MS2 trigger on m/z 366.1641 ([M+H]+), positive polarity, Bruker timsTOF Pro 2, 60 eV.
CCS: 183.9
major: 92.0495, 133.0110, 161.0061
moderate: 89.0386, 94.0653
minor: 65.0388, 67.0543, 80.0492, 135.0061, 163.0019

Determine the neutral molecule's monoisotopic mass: 365.1562. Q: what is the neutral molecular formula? C21H23N3OS. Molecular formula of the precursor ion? C21H24N3OS+. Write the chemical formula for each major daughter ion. 161.0061 C9H5OS+; 133.0110 C8H5S+; 94.0653 C6H8N+; 92.0495 C6H6N+; 65.0388 C5H5+. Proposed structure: CN(Cc1cccnc1)CC1CCN(C(=O)c2cc3ccccc3s2)C1.
